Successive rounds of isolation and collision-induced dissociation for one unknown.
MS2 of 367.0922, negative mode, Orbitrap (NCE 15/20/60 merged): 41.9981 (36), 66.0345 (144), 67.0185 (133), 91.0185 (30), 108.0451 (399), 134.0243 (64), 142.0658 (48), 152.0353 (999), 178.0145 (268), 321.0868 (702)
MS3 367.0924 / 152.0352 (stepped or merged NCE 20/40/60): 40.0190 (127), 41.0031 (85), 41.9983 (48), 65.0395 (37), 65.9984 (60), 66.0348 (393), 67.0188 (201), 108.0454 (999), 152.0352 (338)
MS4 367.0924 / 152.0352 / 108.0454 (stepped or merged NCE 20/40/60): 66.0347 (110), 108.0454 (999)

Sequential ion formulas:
C19H15N2O6-, minus C12H9NO3 gives C7H6NO3-, minus CO2 gives C6H6NO-
ADDUCT	[M+HCOO]-
FORMULA	C18H14N2O4
SMILES	O=C(Nc1cc(O)cc(C(=O)O)c1)Nc1ccc2ccccc2c1
NAME	FzM1.8
